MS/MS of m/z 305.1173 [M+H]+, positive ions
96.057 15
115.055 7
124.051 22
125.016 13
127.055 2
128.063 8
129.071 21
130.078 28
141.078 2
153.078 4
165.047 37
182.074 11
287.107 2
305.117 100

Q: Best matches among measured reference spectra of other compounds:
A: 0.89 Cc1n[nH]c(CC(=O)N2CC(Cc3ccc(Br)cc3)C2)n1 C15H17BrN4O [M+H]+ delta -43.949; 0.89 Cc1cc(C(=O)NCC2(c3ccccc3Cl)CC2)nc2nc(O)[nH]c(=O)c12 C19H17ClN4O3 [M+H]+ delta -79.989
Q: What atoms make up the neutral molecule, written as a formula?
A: C15H17ClN4O
Q: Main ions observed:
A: 165.047 C10H10Cl+; 130.078 C10H10+; 124.051 C5H6N3O+
Q: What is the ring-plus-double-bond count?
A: 9
Q: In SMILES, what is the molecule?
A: Cc1n[nH]c(CC(=O)N2CCCC2c2ccccc2Cl)n1
Q: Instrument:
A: Bruker timsTOF Pro 2
Q: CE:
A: stepped 20/40/60 eV
Q: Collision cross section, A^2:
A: 170.4
